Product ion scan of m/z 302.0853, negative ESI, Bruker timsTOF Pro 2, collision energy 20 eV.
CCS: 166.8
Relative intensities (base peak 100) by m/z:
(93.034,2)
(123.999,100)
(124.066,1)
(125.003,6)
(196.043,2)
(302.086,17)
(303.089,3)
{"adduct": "[M-H]-", "candidate_formulas": "C16H17NO3S (-1.1 ppm), C11H12F3N5O2 (-5.7 ppm), C13H19Cl2N3O (+6.8 ppm), C14H16F3NOS (+7.0 ppm); 45 CHNOPSFCl formulas within 10 ppm", "formula": "C16H17NO3S", "smiles": "COc1ccccc1CNC(=O)CSc1ccc(O)cc1"}
